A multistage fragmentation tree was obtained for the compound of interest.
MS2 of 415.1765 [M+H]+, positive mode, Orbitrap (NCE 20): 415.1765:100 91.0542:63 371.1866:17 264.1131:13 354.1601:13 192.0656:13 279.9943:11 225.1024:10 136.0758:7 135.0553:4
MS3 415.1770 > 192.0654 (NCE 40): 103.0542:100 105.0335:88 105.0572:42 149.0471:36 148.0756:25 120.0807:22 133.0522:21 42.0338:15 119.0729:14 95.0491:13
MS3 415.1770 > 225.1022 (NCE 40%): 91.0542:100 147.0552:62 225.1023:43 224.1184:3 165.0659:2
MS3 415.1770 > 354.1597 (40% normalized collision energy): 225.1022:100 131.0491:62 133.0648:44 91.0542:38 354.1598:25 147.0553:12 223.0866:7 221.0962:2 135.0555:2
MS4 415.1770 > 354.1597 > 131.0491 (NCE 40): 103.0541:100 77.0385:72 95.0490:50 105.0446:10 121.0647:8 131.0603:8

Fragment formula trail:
C24H23N4O3+ -(C14H13N3)-> C10H10NO3+
C24H23N4O3+ -(CH3NO2)-> C23H20N3O+ -(C14H13N3)-> C9H7O+
1. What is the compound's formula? C24H22N4O3
2. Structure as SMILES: CC(NC(=O)OCc1ccccc1)c1ccc(C(=O)Nc2ccnc3[nH]ccc23)cc1
